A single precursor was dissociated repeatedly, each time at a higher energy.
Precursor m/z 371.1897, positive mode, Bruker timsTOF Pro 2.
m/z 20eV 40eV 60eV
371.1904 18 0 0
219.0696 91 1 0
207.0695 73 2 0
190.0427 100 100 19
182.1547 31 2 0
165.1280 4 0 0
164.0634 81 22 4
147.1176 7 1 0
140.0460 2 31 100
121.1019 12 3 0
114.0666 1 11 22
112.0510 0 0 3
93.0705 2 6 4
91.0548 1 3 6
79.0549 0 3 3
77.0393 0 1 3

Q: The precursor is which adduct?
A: [M+H]+
Q: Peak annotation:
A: 219.0696 C7H9F2N4O2+, 207.0695 C6H9F2N4O2+, 190.0427 C6H6F2N3O2+, 182.1547 C11H20NO+, 164.0634 C5H8F2N3O+, 114.0666 C4H8N3O+
Q: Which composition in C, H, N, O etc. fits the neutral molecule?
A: C17H24F2N4O3
Q: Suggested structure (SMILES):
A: Cn1nc(NC(=O)N2CC3(CCC3)C2C2CCOCC2)cc1OC(F)F
Q: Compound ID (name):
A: N-[5-(difluoromethoxy)-1-methyl-1H-pyrazol-3-yl]-1-(oxan-4-yl)-2-azaspiro[3.3]heptane-2-carboxamide
